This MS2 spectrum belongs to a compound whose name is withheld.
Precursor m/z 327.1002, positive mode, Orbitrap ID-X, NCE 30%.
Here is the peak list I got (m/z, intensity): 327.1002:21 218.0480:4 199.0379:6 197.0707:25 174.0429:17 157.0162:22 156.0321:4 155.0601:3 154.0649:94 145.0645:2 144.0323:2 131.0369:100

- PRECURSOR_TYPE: [M+H]+
- Peak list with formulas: 197.0707 C12H9N2O+; 154.0649 C11H8N+; 131.0369 C5H8ClN2+
- Chemical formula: C17H15ClN4O
- Annotation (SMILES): c1cc(C=NNC(=O)c2c(Cl)c(C)nn2C)c2ccccc2c1
